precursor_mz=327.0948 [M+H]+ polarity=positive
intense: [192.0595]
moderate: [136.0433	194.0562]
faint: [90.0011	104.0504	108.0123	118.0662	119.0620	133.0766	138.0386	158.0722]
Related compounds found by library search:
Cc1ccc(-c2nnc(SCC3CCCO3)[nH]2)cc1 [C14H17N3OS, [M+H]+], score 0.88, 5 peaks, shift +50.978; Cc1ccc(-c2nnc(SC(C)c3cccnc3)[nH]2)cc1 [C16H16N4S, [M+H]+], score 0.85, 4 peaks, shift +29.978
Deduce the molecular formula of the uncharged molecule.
C13H18N4O2S2
Major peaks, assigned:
192.0595 C9H10N3S+, 158.0722 C9H8N3+, 136.0433 C4H10NO2S+
Molecular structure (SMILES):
CCS(=O)(=O)NCCSc1nnc(-c2ccccc2)n1C
Which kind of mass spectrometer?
Bruker timsTOF Pro 2
Collision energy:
40 eV
CCS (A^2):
166.6
